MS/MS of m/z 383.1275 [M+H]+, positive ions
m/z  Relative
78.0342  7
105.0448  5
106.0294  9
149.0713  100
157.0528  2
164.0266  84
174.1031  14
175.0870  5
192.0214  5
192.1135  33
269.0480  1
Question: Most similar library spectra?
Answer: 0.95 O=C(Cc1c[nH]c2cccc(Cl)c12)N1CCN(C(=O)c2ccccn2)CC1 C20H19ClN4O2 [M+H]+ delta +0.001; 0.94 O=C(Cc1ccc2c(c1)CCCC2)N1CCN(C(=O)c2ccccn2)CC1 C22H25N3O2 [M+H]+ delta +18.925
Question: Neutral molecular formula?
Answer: C20H19ClN4O2
Question: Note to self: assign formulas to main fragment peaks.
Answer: 192.1135 C10H14N3O+, 174.1031 C10H12N3+, 164.0266 C9H7ClN+, 149.0713 C8H9N2O+, 106.0294 C6H4NO+
Question: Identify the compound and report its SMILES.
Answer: O=C(Cc1c[nH]c2ccc(Cl)cc12)N1CCN(C(=O)c2ccccn2)CC1
Question: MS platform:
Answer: Bruker timsTOF Pro 2
Question: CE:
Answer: 40 eV
Question: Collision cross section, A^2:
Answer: 175.9
